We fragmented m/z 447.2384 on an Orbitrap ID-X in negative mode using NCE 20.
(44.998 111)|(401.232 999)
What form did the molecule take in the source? [M+HCOO]-. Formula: C24H34O5. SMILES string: CC(CCC(=O)O)C1CCC2C3C(=O)CC4CC(=O)CCC4(C)C3CC(=O)C12C. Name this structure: dehydrocholic acid.
